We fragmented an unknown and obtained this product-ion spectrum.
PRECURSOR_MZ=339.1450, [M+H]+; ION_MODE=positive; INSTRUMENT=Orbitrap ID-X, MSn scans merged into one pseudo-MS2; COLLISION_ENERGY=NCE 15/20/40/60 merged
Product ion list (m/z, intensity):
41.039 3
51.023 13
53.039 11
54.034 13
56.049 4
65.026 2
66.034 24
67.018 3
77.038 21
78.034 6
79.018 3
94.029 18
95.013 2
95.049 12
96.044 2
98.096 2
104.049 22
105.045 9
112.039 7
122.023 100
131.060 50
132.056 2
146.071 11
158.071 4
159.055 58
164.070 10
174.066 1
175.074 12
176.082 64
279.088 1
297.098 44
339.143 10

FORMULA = C18H18N4O3
GROUPS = amide, pyridine, furan
SMILES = CC(C)Oc1ccc(C(=O)NCc2nccnc2-c2ccco2)cn1
